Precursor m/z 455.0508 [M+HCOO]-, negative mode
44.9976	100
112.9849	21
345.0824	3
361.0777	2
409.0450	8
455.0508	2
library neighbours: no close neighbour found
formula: C18H19ClN2O3S2
fragments: 409.0450 C18H18ClN2O3S2-
neutral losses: CH2O2 (formic acid from the adduct) to 409.0450
rdbe: 10
smiles: O=C1CN(CCc2cccs2)C2CS(=O)(=O)CC2N1c1ccc(Cl)cc1
instrument: Orbitrap ID-X
collision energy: 15% (normalized)
